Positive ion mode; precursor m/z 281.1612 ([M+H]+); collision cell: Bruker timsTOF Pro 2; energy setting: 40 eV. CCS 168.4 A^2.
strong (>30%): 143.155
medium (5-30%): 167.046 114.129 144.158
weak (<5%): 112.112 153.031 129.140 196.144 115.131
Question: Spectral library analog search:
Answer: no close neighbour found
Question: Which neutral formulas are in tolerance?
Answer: C13H20N4O3 (+1.4 ppm), C13H28O2S2 (+3.0 ppm), C11H25N2O4P (-4.5 ppm), C12H24O7 (+6.1 ppm), C13H23ClF2N2 (+7.6 ppm); 11 CHNOPSFCl formulas within 10 ppm
Question: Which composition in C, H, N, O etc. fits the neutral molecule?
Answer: C13H20N4O3
Question: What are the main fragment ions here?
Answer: 167.046 C7H7N2O3+; 153.031 C6H5N2O3+
Question: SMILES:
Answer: COc1ncnc(OC)c1C(=O)NCC1CCCNC1
Question: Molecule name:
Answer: 4,6-dimethoxy-N-[(piperidin-3-yl)methyl]pyrimidine-5-carboxamide
